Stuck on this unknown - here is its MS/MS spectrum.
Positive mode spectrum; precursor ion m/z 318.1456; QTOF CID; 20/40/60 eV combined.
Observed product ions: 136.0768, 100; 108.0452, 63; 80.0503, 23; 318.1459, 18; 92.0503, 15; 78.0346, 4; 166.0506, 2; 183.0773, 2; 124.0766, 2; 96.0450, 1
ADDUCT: [M+H]+
FORMULA: C16H19N3O4
SMILES: CCOc1ncccc1CNC(=O)c1ncoc1C1CCCO1
NAME: N-[(2-ethoxypyridin-3-yl)methyl]-5-(oxolan-2-yl)-1,3-oxazole-4-carboxamide
